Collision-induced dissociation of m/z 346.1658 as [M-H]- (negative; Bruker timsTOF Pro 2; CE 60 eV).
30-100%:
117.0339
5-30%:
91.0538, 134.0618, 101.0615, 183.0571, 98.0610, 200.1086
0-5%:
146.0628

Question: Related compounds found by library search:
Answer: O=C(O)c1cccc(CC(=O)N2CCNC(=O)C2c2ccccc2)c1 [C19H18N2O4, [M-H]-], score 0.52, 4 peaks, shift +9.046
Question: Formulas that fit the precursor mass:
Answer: C19H25NO5 (-0.6 ppm), C9H23F2N7O5 (+0.6 ppm), C17H22FN5O2 (-7.7 ppm); 41 CHNOPSFCl formulas within 10 ppm
Question: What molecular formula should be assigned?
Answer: C19H25NO5
Question: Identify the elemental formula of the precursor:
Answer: C19H24NO5-
Question: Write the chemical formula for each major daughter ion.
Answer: 134.0618 C8H8NO-; 117.0339 C8H5O-; 101.0615 C5H9O2-
Question: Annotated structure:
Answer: O=C(O)c1cccc(CC(=O)N2CCC(OCC3CCCO3)CC2)c1
